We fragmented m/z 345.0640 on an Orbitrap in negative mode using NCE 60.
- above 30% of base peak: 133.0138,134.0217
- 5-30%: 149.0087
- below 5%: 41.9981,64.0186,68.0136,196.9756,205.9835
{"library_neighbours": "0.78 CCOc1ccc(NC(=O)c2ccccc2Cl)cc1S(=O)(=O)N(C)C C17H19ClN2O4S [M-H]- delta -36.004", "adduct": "[M-H]-", "formula": "C13H13F3N4O2S", "fragments": "134.0217 C5H3F3N-; 64.0186 C4H2N-", "smiles": "O=S(=O)(Nc1cnc(CC2CC2)nc1)c1c[nH]c(C(F)(F)F)c1"}
